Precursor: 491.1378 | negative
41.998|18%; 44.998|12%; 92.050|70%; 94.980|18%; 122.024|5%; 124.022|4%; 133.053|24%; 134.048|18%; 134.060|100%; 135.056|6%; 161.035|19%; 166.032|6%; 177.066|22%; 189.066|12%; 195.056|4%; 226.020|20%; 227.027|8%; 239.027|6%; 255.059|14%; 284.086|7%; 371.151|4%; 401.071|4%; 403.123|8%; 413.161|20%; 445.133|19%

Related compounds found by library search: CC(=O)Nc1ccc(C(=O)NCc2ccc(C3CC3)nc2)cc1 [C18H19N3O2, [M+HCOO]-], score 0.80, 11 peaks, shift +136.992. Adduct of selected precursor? [M+HCOO]-. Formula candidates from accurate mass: C14H26F4O11 (-3.4 ppm), C24H22N4O3S (-3.7 ppm), C15H24FN8O3PS (-4.0 ppm), C16H24Cl2F4N6 (+4.6 ppm), C24H19F5N2O (-4.8 ppm); 135 CHNOPSFCl formulas within 5 ppm. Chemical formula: C24H22N4O3S. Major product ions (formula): 445.133 C24H21N4O3S-; 413.161 C24H21N4O3-; 177.066 C9H9N2O2-; 134.060 C8H8NO-; 92.050 C6H6N-. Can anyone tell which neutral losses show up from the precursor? CH2O2 (formic acid from the adduct) to 445.133. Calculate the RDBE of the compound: 16. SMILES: CCN1C(=O)c2cccnc2Sc2cc(CNC(=O)c3ccc(NC(C)=O)cc3)ccc21. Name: 4-ACETAMIDO-N-[(6-ETHYL-5-OXO-5,6-DIHYDROPYRIDO[2,3-B][1,5]BENZOTHIAZEPIN-9-YL)METHYL]BENZAMIDE. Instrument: Orbitrap ID-X. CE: NCE 60%.
